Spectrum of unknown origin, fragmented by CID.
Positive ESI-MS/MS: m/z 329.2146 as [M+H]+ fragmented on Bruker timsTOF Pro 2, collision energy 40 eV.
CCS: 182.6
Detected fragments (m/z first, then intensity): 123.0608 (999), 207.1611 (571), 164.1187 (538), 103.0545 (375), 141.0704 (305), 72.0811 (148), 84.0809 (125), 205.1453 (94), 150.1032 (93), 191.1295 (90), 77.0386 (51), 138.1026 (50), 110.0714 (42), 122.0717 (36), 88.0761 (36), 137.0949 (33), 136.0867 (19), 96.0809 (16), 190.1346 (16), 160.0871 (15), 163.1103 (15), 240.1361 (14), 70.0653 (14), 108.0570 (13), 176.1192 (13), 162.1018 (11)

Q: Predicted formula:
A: C19H25FN4
Q: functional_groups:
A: tertiary amine; aniline nitrogen; benzene ring; piperazine; pyrazole; aryl fluoride
Q: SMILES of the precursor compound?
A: CC(c1ccc(F)cc1)N1CCN(c2cc(C3(C)CC3)n[nH]2)CC1
